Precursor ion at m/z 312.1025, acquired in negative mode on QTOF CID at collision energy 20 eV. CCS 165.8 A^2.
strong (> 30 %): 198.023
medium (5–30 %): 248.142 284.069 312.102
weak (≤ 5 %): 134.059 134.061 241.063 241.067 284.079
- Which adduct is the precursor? [M-H]-
- Exact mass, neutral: 313.1096
- What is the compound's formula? C13H19N3O4S
- Parent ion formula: C13H18N3O4S-
- What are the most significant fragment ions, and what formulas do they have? 284.069 C11H14N3O4S-; 241.067 C10H13N2O3S-; 198.023 C8H8NO3S-
- Neutral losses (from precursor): C2H4 (ethylene) to 284.069
- Structural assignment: CCN(CC(=O)NC)S(=O)(=O)c1ccc(C)c(C(N)=O)c1
